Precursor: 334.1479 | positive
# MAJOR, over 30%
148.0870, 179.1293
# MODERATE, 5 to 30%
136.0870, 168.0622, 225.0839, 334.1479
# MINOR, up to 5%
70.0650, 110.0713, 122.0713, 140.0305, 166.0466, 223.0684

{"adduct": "[M+H]+", "neutral_mass": "333.1401", "formula": "C16H17F2N5O", "fragments": "225.0839 C11H11F2N2O+; 179.1293 C9H15N4+; 148.0870 C8H10N3+; 136.0870 C7H10N3+; 110.0713 C5H8N3+", "smiles": "Cc1ccc(N2CC(N(C)C(=O)Nc3c(F)cccc3F)C2)nn1", "name": "1-(2,6-difluorophenyl)-3-methyl-3-[1-(6-methylpyridazin-3-yl)azetidin-3-yl]urea", "instrument": "Orbitrap ID-X", "collision_energy": "NCE 30"}
